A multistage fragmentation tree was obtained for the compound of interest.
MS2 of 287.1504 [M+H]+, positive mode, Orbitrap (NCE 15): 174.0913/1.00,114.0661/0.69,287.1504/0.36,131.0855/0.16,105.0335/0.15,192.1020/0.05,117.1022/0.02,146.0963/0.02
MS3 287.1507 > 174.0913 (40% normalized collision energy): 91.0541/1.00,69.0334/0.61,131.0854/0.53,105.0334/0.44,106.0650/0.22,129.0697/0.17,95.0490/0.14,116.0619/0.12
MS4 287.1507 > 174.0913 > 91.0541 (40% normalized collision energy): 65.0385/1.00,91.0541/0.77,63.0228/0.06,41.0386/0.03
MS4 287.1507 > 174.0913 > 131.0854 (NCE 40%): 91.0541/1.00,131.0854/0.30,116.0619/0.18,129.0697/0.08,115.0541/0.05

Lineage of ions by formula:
C15H19N4O2+ -(C4H7N3O)-> C11H12NO+ -(C4H5NO)-> C7H7+
C15H19N4O2+ -(C4H7N3O)-> C11H12NO+ -(CHNO)-> C10H11+
So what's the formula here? C15H18N4O2
Proposed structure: Cc1nc(CNC(=O)N2CCCC2c2ccccc2)no1
